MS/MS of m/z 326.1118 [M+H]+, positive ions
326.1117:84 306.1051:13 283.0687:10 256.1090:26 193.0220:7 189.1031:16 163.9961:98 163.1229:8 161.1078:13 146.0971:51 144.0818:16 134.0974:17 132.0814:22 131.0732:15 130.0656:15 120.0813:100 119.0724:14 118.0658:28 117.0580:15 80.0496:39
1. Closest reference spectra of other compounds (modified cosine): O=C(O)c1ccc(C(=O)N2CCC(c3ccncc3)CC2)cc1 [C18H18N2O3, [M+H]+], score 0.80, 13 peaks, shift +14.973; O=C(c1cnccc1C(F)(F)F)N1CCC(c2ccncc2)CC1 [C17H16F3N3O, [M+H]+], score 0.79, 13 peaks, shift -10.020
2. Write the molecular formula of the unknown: C15H14F3N3O2
3. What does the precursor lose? FH (hydrogen fluoride) to 306.1051
4. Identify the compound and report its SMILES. O=C(c1ncoc1C(F)(F)F)N1CCC(c2ccncc2)CC1
5. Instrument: Bruker timsTOF Pro 2
6. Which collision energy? 40 eV
7. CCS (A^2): 175.3
